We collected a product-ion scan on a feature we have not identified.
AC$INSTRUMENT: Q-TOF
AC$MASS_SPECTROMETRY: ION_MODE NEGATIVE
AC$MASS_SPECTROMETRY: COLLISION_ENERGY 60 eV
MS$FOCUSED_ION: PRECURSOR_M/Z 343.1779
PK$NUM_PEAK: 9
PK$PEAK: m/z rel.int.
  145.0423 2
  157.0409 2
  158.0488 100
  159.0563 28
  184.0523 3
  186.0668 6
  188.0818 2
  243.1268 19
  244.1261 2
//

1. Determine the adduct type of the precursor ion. [M-H]-
2. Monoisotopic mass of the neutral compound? 344.1848
3. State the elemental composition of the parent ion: C18H23N4O3-
4. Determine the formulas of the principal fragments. 243.1268 C13H15N4O-; 186.0668 C10H8N3O-; 184.0523 C10H6N3O-; 159.0563 C9H7N2O-; 158.0488 C9H6N2O-
5. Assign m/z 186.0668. C10H8N3O-
6. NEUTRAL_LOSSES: C5H8O2 (C5H8O2 (Boc group as isobutene + CO2)) to 243.1268
7. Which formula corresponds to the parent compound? C18H24N4O3
8. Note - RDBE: 9
9. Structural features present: tertiary amine; carbamate; benzene ring; piperazine; pyrimidine
10. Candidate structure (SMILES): CC(C)(C)OC(=O)N1CCN(Cc2nc3ccccc3c(=O)[nH]2)CC1
